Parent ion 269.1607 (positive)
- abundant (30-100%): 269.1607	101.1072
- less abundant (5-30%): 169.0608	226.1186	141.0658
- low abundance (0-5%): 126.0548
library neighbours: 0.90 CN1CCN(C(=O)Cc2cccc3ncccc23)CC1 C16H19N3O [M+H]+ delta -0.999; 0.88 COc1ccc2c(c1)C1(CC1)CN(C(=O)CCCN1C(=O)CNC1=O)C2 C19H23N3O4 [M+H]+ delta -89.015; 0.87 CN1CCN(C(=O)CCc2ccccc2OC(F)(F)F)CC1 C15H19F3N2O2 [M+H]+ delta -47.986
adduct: [M+H]+
candidate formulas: C10H22F2N4S (+0.4 ppm), C12H20N4O3 (-0.4 ppm), C7H21ClN8O (+2.8 ppm), C11H24O7 (+4.6 ppm), C9H21FN4O4 (-4.7 ppm)
formula: C12H20N4O3
precursor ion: C12H21N4O3+
fragments: 226.1186 C10H16N3O3+; 169.0608 C7H9N2O3+; 141.0658 C6H9N2O2+; 101.1072 C5H13N2+
smiles: CN1CCN(C(=O)CCCN2C(=O)CNC2=O)CC1
instrument: Orbitrap ID-X
collision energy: NCE 20
